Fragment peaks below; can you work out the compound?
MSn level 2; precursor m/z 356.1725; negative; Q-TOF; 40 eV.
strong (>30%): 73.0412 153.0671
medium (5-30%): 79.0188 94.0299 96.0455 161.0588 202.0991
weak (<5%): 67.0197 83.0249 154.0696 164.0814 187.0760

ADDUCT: [M-H]-
PRECURSOR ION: C18H22N5O3-
FORMULA: C18H23N5O3
RDBE: 10
GROUPS: amide, lactam, secondary amine, furan, pyrazole
SMILES: Cn1nccc1C1C(NCC(=O)NCc2ccco2)CC(=O)N1C1CC1
